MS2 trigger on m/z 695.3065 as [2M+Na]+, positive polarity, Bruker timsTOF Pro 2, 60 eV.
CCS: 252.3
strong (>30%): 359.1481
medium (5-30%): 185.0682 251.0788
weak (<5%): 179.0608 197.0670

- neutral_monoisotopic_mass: 336.1586
- Deduce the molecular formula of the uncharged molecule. C19H20N4O2
- Formula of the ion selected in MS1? C38H40N8NaO4+
- Note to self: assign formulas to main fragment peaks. 359.1481 C19H20N4NaO2+, 185.0682 C9H10N2NaO+
- What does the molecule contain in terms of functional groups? amide, benzene ring, pyridine, indole
- Structure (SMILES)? Cc1ccc(NC(=O)CCNC(=O)c2cn(C)c3ccccc23)nc1
